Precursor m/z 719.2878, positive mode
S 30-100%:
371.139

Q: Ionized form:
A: [2M+Na]+
Q: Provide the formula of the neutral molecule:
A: C18H21FN2O4
Q: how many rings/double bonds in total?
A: 9
Q: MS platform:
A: Bruker timsTOF Pro 2
Q: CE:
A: 20/40/60 eV combined
Q: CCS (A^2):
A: 252.3
